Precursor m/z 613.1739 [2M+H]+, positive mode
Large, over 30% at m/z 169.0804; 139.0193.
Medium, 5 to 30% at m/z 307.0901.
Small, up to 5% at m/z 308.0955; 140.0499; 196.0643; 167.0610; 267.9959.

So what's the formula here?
C15H15FN2O2S
What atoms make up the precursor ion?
C30H31F2N4O4S2+
Structural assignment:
O=C(c1c(O)cccc1F)N1CCC(c2nccs2)CC1
Instrument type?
Bruker timsTOF Pro 2
CE:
60 eV
Collision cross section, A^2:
228.5
